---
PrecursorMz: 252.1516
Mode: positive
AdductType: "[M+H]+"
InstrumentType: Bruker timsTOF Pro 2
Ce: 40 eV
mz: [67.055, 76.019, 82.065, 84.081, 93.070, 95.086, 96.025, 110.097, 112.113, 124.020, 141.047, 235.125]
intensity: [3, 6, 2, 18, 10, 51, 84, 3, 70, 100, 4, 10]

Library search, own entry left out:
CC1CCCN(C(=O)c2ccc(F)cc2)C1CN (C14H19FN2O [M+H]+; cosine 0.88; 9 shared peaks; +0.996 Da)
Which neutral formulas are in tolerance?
C10H19F2N3O2 (-0.8 ppm), C12H23ClFNO (-3.6 ppm), C13H18FN3O (+3.7 ppm), C13H21N3S (-5.2 ppm), C16H17N3 (+8.3 ppm); 9 CHNOPSFCl formulas within 10 ppm
MolecularFormula:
C13H18FN3O
Which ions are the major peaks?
124.020 C6H3FNO+; 112.113 C7H14N+; 96.025 C5H3FN+
Structure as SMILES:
CC(N)C1CCCCN1C(=O)c1cncc(F)c1
Chemical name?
1-[1-(5-fluoropyridine-3-carbonyl)piperidin-2-yl]ethan-1-amine
